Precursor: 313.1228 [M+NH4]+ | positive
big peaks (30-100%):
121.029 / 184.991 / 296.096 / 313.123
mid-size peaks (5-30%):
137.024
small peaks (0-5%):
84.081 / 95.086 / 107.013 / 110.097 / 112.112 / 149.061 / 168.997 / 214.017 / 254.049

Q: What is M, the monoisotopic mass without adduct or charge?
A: 295.0888
Q: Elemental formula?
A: C14H15ClFN3O
Q: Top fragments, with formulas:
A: 296.096 C14H16ClFN3O+; 84.081 C5H10N+
Q: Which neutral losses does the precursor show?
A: H3N (ammonia from the adduct) to 296.096
Q: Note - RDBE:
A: 8
Q: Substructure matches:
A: tertiary amine; benzene ring; morpholine; imidazole; aryl fluoride; aryl chloride
Q: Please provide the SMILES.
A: Fc1ccc(C2CN(Cc3c[nH]cn3)CCO2)c(Cl)c1
Q: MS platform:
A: Bruker timsTOF Pro 2
Q: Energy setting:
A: stepped 20/40/60 eV
Q: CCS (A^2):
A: 170.9
